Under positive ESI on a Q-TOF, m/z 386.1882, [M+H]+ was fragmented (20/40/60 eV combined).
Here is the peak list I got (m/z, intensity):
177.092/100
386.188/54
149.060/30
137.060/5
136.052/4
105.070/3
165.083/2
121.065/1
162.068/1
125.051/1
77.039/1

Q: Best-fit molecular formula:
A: C21H24FN3O3
Q: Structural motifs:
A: amide, aniline nitrogen, benzene ring, pyridine, pyrrolidine, aryl fluoride
Q: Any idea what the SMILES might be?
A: CC(C)(C(=O)NC1CCN(c2ncccc2F)C1)c1ccc2c(c1)OCCO2
Q: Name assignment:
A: 2-(2,3-dihydro-1,4-benzodioxin-6-yl)-N-[1-(3-fluoropyridin-2-yl)pyrrolidin-3-yl]-2-methylpropanamide
